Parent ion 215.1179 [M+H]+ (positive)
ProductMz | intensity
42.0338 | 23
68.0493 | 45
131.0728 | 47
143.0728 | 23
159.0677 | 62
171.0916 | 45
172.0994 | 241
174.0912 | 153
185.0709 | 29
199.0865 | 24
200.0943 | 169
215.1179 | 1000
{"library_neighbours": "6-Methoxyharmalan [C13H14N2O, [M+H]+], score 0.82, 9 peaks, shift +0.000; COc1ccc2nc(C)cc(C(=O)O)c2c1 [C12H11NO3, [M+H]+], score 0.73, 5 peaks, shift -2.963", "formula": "C13H14N2O", "fragments": "200.0943 C12H12N2O+, 174.0912 C11H12NO+, 172.0994 C11H12N2+, 171.0916 C11H11N2+, 159.0677 C10H9NO+, 131.0728 C9H9N+, 68.0493 C4H6N+", "neutral_losses": "CH3 (a methyl radical) to 200.0943; C2H3N (acetonitrile) to 174.0912", "name": "harmaline", "smiles": "C1(C)=NCCc2c1[nH]c1cc(OC)ccc21", "main_genus": "Peganum", "instrument": "Orbitrap ID-X", "collision_energy": "merged NCE 20/60"}
